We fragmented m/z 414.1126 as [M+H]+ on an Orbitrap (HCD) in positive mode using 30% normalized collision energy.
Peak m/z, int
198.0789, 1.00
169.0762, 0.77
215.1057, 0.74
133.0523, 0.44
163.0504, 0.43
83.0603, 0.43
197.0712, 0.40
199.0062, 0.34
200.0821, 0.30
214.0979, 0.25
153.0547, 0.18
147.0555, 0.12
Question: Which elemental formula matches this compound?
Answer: C20H19N3O5S
Question: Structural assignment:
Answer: COC(=O)c1ccc(S(=O)(=O)Nc2ccccc2Cc2nc(C3CC3)no2)cc1
